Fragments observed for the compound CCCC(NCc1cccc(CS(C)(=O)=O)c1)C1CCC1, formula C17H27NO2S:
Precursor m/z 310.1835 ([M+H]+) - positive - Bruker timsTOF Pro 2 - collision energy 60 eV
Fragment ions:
strong (>30%): 78.047 [C6H6+] 103.055 [C8H7+] 104.062 [C8H8+]
medium (5-30%): 77.039 [C6H5+] 91.055 [C7H7+] 119.050
weak (<5%): 69.070 [C5H9+] 120.081 [C8H10N+]
Collision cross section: 174.0
